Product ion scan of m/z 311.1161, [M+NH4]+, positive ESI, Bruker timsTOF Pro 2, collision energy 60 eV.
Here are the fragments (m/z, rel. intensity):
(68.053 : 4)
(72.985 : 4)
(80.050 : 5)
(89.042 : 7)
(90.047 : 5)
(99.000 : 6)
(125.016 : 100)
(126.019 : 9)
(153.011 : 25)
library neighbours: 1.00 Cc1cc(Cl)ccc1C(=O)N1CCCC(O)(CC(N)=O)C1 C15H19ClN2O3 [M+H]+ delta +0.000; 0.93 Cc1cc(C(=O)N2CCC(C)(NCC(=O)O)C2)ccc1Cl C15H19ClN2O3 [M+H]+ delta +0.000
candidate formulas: C10H19ClF3NOS (-1.8 ppm), C11H14F3N3OS (+4.5 ppm), C8H18F2NO6P (-5.8 ppm), C14H13F2N3S (+8.4 ppm); 41 CHNOPSFCl formulas within 10 ppm
formula: C11H14F3N3OS
name: 1-methyl-3-(2-methylcyclopropyl)-1-{[4-(trifluoromethyl)-1,3-thiazol-2-yl]methyl}urea
smiles: CC1CC1NC(=O)N(C)Cc1nc(C(F)(F)F)cs1
